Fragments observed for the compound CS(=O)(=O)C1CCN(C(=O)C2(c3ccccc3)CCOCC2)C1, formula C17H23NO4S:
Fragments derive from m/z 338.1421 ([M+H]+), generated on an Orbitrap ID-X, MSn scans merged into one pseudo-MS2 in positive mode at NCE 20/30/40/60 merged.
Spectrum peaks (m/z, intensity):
+++ > 30 %: 91.0541,128.0619,131.0854,143.0855,150.0583,161.0960 | ++ 5–30 %: 65.0385,70.0650,71.0728,95.0490,102.0463,103.0541,105.0698,115.0541,117.0698,338.1413 | + ≤ 5 %: 77.0385,83.0490,116.0619,145.0647
